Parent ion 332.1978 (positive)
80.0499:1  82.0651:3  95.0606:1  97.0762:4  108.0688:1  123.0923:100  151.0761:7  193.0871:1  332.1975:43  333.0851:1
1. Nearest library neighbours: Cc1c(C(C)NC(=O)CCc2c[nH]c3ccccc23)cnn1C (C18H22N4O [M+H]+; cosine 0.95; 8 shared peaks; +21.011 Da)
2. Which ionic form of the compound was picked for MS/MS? [M+H]+
3. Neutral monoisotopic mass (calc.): 331.1896
4. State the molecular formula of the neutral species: C18H25N3O3
5. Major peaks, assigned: 151.0761 C9H11O2+, 123.0923 C7H11N2+, 97.0762 C5H9N2+
6. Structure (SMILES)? c1cc(CCC(=O)NC(C)c2cnn(C)c2C)cc(OC)c1OC
7. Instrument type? Bruker timsTOF Pro 2
8. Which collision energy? 20/40/60 eV combined
9. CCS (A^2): 170.1
